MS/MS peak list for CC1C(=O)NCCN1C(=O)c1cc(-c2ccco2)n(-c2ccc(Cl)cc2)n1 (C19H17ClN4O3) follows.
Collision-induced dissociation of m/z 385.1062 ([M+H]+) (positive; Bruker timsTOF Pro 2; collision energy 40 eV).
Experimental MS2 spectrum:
INTENSE (above 30% of base peak): 271.028 [C14H8ClN2O2+]
MODERATE (5-30%): 208.064,270.043 [C14H9ClN3O+],314.070 [C16H13ClN3O2+]
FAINT (below 5%): 179.061 [C12H7N2+],180.069 [C12H8N2+]
Collision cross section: 195.3
